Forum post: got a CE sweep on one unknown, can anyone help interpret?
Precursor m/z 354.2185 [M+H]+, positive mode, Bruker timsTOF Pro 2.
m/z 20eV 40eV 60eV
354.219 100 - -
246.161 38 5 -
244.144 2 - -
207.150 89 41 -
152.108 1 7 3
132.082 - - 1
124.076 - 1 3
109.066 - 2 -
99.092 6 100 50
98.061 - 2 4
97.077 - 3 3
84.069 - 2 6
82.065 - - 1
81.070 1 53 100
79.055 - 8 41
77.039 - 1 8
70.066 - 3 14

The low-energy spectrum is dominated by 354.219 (C21H28N3O2+), the high-energy spectrum by 81.070 (C6H9+).
FORMULA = C21H27N3O2
SMILES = O=C(C1CC=CCC1)N1CCN(CC(=O)N2CCc3ccccc32)CC1
